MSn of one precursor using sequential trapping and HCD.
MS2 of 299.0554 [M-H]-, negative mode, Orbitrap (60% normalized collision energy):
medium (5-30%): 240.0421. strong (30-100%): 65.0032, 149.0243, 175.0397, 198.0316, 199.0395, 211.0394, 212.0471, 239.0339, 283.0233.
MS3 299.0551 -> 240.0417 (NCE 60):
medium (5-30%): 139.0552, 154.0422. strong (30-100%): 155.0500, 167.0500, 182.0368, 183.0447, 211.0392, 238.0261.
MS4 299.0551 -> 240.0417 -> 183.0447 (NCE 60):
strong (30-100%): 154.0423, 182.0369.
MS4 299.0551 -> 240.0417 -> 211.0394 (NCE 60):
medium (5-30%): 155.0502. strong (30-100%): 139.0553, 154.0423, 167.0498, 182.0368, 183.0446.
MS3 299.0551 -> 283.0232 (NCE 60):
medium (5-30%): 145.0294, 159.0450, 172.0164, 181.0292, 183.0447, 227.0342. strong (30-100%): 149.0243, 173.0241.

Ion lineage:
C16H11O6- -(C2H3O2)-> C14H8O4- -(CHO)-> C13H7O3-
C16H11O6- -(CH4)-> C15H7O6-
{"formula": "C16H12O6", "smiles": "COc1cc(O)cc2occ(-c3ccc(O)cc3O)c(=O)c12", "name": "Barpisoflavone A"}
